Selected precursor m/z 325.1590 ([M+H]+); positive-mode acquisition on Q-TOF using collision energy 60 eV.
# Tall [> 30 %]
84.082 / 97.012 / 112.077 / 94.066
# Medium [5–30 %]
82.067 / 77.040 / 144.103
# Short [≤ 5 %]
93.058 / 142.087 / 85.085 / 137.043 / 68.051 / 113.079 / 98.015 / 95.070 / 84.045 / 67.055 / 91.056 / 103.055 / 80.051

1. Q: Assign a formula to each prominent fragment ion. 112.077 C6H10NO+, 97.012 C5H5S+, 84.082 C5H10N+
2. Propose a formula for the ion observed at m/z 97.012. C5H5S+
3. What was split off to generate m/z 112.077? C10H15NO2S
4. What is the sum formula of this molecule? C16H24N2O3S
5. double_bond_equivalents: 6
6. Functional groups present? ester; methoxy; urea; piperidine; thiophene
7. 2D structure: COC(=O)C1CCN(C(=O)NCC(C)Cc2cccs2)CC1
